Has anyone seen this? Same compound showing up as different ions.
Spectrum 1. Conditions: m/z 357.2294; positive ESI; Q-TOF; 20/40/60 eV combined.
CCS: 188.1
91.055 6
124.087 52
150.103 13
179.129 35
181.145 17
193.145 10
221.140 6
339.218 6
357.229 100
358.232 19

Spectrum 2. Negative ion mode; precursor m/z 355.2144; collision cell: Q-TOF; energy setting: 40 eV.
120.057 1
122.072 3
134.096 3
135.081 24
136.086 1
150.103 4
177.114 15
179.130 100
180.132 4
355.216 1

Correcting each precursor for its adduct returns 356.2221 from 357.2294 as [M+H]+; 356.2217 from 355.2144 as [M-H]-.
Chemical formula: C20H28N4O2
For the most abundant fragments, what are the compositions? from the [M+H]+ precursor, 193.145 C10H17N4+, 181.145 C9H17N4+, 179.129 C9H15N4+, 150.103 C8H12N3+, 124.087 C6H10N3+
What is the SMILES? CCc1nc(C2CCN(C(=O)COc3ccc(C(C)C)cc3)CC2)n[nH]1
